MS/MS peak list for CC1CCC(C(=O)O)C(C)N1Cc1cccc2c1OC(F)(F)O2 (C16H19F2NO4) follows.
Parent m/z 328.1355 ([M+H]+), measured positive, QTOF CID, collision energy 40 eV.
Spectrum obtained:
+++ [30-100%]: m/z 171.026 [C8H5F2O2+]
++ [5-30%]: m/z 105.034 [C7H5O+]
+ [0-5%]: m/z 77.039 [C6H5+] 156.102 [C8H14NO2+]
